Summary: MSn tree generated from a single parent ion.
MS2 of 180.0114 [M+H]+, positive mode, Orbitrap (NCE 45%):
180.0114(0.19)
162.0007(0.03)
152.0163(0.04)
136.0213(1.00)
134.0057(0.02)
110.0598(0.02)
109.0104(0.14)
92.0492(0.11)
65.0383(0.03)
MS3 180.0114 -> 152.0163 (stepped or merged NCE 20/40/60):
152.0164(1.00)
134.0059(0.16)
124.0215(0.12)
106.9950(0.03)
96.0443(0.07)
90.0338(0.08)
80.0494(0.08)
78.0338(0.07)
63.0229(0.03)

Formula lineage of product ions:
C8H6NO2S+ -(CO)-> C7H6NOS+
formula	C8H5NO2S
name	thieno[2,3-b]pyridine-2-carboxylic acid
smiles	O=C(O)c1cc2cccnc2s1
